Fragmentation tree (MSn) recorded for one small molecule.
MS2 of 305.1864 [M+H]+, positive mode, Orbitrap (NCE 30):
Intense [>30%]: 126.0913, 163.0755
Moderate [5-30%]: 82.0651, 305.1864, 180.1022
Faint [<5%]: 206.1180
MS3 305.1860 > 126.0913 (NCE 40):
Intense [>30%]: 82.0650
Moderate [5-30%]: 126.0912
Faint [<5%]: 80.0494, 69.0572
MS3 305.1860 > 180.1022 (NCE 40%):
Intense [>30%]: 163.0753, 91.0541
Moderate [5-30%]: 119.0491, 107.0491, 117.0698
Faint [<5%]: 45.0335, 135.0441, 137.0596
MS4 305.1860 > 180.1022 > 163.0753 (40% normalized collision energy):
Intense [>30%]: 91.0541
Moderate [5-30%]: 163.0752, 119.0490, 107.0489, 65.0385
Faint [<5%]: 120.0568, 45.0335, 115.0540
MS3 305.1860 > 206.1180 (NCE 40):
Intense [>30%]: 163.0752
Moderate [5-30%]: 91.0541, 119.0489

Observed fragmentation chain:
C17H25N2O3+ -(C10H13NO2)-> C7H12NO+
C17H25N2O3+ -(C7H11NO)-> C10H14NO2+ -(H3N)-> C10H11O2+
C17H25N2O3+ -(C5H9NO)-> C12H16NO2+
1. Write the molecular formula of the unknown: C17H24N2O3
2. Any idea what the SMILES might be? O=C(CCC1CCNC1)NCCc1ccc2c(c1)OCCO2
